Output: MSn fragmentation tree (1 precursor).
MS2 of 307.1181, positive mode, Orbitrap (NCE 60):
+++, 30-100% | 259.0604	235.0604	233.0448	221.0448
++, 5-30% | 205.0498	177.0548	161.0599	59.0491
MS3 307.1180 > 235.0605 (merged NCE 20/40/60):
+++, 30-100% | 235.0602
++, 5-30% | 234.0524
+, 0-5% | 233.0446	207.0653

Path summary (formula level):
C16H19O6+ -(C4H8O)-> C12H11O5+
Fragmented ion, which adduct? [M+H]+. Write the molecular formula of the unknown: C16H18O6. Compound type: Benzopyrans / 1-benzopyrans. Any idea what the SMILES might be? c1c2c(c(OC)c3c(=O)cc(CO)oc13)CC(C(C)(C)O)O2. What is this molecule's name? Cimifugin. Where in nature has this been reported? Saposhnikovia divaricata, Ostericum grosseserratum, Actaea elata and others.
